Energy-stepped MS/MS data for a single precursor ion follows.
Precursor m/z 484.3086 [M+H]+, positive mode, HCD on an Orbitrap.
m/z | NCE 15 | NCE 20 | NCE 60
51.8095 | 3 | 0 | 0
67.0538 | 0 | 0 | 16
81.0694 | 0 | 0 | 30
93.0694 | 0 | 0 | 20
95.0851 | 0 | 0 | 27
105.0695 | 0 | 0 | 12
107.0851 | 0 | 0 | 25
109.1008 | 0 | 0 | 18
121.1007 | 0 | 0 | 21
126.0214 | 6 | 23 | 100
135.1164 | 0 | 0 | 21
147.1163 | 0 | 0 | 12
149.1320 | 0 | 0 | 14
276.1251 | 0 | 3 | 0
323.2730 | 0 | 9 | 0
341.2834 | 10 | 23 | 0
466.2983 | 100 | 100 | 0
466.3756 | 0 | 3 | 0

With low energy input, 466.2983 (C26H44NO4S+) is the prominent product ion; with high energy input, 126.0214 (C2H8NO3S+) is.
- Which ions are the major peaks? 466.2983 C26H44NO4S+, 341.2834 C24H37O+, 149.1320 C11H17+, 147.1163 C11H15+, 135.1164 C10H15+, 126.0214 C2H8NO3S+, 121.1007 C9H13+, 109.1008 C8H13+
- what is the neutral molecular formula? C26H45NO5S
- Natural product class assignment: Terpenoids > Steroids
- Proposed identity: Taurolithocholic acid
- Give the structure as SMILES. CC(CCC(=O)NCCS(=O)(=O)O)C1CCC2C3CCC4CC(O)CCC4(C)C3CCC12C
